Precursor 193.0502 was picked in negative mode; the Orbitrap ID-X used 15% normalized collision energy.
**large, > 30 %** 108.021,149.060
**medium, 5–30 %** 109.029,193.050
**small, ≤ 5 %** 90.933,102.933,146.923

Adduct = [M-H]-
Formula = C10H10O4
Smiles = CC1Oc2ccccc2OC1C(=O)O
